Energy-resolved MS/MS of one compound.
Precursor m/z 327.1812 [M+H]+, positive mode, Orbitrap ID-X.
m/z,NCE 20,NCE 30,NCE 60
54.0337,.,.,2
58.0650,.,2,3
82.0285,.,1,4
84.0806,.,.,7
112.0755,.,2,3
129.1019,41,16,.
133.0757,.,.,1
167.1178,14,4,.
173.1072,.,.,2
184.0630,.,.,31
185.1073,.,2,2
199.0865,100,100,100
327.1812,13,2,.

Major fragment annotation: 199.0865 C12H11N2O+; 184.0630 C11H8N2O+; 129.1019 C6H13N2O+. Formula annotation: C18H22N4O2. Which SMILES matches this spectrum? CCc1cc(NC(=O)N2CCCC(C(N)=O)C2)c2ccccc2n1.
